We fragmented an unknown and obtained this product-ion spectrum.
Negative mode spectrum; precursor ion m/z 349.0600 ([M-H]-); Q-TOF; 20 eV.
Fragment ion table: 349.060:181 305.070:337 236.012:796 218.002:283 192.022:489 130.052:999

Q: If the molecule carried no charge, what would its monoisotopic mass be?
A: 350.0669
Q: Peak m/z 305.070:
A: C15H14ClN2O3-
Q: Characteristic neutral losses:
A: CO2 (carbon dioxide) to 305.070
Q: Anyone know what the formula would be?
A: C16H15ClN2O5
Q: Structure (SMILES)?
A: O=C(O)C1COCCN1C(=O)Cc1coc(-c2ccc(Cl)cc2)n1
